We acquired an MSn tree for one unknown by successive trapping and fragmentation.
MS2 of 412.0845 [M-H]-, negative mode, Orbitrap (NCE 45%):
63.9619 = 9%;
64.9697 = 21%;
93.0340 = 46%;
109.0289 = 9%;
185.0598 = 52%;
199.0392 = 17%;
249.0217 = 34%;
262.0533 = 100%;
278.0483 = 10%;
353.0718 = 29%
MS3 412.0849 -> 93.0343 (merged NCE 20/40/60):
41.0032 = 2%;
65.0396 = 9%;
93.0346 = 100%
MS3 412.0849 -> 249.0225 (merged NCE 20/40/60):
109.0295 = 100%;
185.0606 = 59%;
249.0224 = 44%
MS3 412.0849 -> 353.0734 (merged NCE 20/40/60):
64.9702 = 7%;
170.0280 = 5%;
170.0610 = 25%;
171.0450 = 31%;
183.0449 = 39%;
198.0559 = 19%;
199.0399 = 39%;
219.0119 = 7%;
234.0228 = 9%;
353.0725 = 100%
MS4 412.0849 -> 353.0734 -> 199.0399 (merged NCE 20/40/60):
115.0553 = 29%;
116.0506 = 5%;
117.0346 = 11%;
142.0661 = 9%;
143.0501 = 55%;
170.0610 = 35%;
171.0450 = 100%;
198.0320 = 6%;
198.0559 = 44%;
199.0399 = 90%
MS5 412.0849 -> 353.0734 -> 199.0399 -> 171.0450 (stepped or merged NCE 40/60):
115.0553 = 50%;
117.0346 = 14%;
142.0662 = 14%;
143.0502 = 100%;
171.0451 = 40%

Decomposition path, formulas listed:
C21H18NO6S- -(C15H13NO5S)-> C6H5O-
C21H18NO6S- -(C9H9NO2)-> C12H9O4S-
C21H18NO6S- -(C2H3O2)-> C19H15NO4S-
1. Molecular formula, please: C21H19NO6S
2. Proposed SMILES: COc1ccccc1Oc1ccc(S(=O)(=O)NCc2ccc(C(=O)O)cc2)cc1
